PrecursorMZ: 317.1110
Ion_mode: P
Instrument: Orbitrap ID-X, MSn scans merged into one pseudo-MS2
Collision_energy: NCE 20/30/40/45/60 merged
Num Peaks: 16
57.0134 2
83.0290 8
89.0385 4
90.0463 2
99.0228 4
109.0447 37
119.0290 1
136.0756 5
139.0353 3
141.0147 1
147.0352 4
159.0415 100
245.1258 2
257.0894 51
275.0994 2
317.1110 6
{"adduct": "[M+H]+", "formula": "C14H15F3N2O3", "smiles": "O=C(O)CC1C(=O)NCCN1Cc1cccc(C(F)(F)F)c1"}
